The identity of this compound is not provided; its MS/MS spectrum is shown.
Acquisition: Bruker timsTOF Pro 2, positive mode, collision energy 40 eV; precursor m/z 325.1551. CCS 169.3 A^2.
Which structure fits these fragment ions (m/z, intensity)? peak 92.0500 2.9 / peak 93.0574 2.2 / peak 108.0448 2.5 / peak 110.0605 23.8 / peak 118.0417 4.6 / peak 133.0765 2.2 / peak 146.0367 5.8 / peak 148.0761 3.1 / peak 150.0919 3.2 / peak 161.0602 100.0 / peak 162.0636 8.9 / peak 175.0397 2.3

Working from [M+H]+: M = 325.1551 - 1.0073 = 324.1478 Da.
At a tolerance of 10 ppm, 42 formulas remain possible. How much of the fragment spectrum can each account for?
C19H20N2O3 +1.3 ppm, 94%
C16H21FN2O4 -2.2 ppm, 94%
C13H21N6O2P +4.5 ppm, 93%
C16H24N2O3S -9.1 ppm, 94%
Equal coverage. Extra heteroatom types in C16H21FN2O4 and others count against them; C19H20N2O3 stands (+1.3 ppm, RDBE 11).
Peak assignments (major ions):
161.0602 C10H9O2+, loss of C9H12N2O
150.0919 C9H12NO+, loss of C10H9NO2
148.0761 C9H10NO+, loss of C10H11NO2
146.0367 C9H6O2+, loss of C10H15N2O
118.0417 C8H6O+, loss of C11H15N2O2
110.0605 C6H8NO+, loss of C13H13NO2
Structure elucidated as COc1ccc2oc(CNC3CCOC3c3cccnc3)cc2c1; its formula is C19H20N2O3.
The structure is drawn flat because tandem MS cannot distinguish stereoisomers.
